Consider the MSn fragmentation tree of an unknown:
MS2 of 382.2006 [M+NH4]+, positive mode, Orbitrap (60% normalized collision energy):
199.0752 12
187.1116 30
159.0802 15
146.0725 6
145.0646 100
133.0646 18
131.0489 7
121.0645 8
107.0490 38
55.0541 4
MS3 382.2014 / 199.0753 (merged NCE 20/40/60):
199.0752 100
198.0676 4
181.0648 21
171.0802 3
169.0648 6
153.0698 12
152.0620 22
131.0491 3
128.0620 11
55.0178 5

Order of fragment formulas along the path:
C23H28NO4+, minus C10H17NO2 gives C13H11O2+
MolecularFormula: C23H24O4. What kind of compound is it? Benzenoids > Benzene and substituted derivatives > Diphenylmethanes. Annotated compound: cyclofenil. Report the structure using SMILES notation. CC(=O)Oc1ccc(C(=C2CCCCC2)c2ccc(OC(C)=O)cc2)cc1.
